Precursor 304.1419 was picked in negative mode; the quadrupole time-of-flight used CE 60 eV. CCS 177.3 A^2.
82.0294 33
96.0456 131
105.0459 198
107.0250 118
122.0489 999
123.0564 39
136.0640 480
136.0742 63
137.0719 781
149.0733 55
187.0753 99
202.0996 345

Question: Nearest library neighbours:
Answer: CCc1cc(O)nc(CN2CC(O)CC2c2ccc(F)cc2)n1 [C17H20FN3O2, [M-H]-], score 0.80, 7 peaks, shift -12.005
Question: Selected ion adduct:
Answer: [M-H]-
Question: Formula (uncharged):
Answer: C14H19N5O3
Question: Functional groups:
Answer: alcohol, tertiary amine, pyrrolidine, pyrimidine
Question: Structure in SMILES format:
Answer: c1(O)cc(CC)nc(CN2CC(O)CC2c2nc(C)no2)n1
